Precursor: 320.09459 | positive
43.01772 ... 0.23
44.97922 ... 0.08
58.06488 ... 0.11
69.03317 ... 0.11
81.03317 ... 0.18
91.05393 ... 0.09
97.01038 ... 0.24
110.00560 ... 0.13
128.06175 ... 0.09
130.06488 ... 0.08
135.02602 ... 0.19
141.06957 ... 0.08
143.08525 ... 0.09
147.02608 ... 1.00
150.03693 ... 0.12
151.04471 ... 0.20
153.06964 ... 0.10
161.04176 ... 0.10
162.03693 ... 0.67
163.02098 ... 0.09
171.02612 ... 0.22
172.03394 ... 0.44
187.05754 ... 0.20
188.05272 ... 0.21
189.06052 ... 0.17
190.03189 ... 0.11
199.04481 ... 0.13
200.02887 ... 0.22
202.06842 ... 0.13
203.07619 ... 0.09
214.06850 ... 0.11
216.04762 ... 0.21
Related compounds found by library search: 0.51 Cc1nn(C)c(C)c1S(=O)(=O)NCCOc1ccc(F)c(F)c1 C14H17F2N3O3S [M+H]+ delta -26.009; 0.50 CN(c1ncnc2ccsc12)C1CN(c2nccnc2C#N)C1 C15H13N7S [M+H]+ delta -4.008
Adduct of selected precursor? [M+H-H2O]+
Which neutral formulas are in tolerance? C19H16ClN3O (-0.9 ppm), C16H19NO5S (-1.5 ppm), C15H17FN3O3P (-3.8 ppm), C20H11N5O (+4.5 ppm); 36 CHNOPSFCl formulas within 5 ppm
Give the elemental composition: C16H19NO5S
Annotation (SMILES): CC(=O)OC(C)(C)C(=O)NCC(O)(c1ccco1)c1cccs1
Instrument: Orbitrap ID-X
Collision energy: NCE 60%
